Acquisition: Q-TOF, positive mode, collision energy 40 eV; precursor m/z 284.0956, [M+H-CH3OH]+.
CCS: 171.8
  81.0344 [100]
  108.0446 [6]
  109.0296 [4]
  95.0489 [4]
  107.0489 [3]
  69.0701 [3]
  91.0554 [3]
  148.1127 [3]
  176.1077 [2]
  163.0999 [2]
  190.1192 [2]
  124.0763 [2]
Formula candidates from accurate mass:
C14H21NO5S (+1.6 ppm), C15H17N5OS (-2.7 ppm), C15H22FNOS2 (+5.9 ppm), C12H18FN5O2S (-6.3 ppm), C10H14F5N5O (+8.5 ppm); 43 CHNOPSFCl formulas within 10 ppm
Give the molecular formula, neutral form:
C14H21NO5S
Key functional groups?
amide; sulfone; methoxy; furan
Assigned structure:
COCc1ccc(C(=O)N2CCC(C)(C)S(=O)(=O)CC2)o1
